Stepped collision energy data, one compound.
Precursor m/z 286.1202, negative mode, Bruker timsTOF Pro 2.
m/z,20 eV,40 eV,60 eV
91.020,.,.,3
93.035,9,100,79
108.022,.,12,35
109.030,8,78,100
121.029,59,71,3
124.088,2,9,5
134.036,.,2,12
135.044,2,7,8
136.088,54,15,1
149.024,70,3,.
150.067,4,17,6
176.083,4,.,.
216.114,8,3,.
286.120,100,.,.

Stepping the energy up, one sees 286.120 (C15H16N3O3-) lose its lead to 109.030 (C6H5O2-).
1. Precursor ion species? [M-H]-
2. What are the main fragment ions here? 150.067 C7H8N3O-; 149.024 C8H5O3-; 136.088 C7H10N3-; 134.036 C6H4N3O-; 121.029 C7H5O2-; 109.030 C6H5O2-; 108.022 C4H2N3O-; 93.035 C6H5O-
3. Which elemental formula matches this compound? C15H17N3O3
4. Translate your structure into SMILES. CC(C)c1cc(NC(=O)C2COc3ccccc3O2)[nH]n1
